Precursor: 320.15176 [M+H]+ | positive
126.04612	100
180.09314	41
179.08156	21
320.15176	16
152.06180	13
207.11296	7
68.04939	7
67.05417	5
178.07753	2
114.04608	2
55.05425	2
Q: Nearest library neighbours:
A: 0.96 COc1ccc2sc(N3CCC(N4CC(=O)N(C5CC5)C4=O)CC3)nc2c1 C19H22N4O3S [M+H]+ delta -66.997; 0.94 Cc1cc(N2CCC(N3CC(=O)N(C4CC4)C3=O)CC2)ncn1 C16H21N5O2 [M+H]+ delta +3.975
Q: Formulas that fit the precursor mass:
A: C15H18FN5O2 (+0.1 ppm), C11H23F2NO7 (+0.7 ppm), C10H19ClFN9 (+2.8 ppm); 16 CHNOPSFCl formulas within 5 ppm
Q: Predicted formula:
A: C15H18FN5O2
Q: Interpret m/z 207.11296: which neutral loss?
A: C4H4FN3
Q: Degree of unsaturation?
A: 9
Q: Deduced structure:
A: C1CN(c2ncncc2F)CCC1N1CC(=O)N(C2CC2)C1=O
Q: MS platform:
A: Orbitrap ID-X
Q: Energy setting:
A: NCE 45
